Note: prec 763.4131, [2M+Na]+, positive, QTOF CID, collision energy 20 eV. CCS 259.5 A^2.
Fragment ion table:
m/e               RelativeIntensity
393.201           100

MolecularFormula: C19H26N6O2. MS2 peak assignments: 393.201 C19H26N6NaO2+.
